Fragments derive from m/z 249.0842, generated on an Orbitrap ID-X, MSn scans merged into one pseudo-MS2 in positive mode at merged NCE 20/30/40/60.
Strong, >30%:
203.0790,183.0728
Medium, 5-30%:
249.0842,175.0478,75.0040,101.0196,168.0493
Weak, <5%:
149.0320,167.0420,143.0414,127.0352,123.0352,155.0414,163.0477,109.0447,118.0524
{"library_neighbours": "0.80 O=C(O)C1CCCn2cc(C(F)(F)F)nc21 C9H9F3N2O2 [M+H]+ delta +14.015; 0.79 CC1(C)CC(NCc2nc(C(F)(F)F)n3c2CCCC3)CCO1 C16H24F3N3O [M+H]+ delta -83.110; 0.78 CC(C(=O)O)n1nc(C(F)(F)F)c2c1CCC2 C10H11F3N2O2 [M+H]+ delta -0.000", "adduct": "[M+H]+", "formula": "C10H11F3N2O2", "smiles": "CC(C(=O)O)n1nc(C(F)(F)F)cc1C1CC1"}
